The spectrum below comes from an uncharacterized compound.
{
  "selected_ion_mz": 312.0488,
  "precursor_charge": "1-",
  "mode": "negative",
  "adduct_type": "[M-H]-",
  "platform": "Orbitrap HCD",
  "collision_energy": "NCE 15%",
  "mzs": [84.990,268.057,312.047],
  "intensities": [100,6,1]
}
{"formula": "C14H10F3NO4", "smiles": "c1cccc(-c2noc(C3CC3)c2C(=O)O)c1OC(F)(F)F"}
